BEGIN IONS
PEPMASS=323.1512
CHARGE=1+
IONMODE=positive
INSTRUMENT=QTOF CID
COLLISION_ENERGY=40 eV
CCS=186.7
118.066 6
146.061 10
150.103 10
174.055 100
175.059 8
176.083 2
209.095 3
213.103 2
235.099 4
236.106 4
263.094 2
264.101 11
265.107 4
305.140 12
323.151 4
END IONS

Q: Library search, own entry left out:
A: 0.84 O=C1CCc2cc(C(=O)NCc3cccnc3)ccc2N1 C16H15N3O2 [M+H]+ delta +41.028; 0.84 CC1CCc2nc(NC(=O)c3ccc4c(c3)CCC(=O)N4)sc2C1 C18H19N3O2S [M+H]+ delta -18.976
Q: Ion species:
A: [M+H]+
Q: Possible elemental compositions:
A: C12H24Cl2N6 (-0.1 ppm), C18H18N4O2 (+2.9 ppm), C14H23FO7 (+3.5 ppm); 38 CHNOPSFCl formulas within 10 ppm
Q: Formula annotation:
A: C18H18N4O2
Q: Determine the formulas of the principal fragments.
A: 305.140 C18H17N4O+, 174.055 C10H8NO2+, 150.103 C8H12N3+
Q: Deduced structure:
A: O=C1CCc2cc(C(=O)Nc3cnccc3NC3CC3)ccc2N1
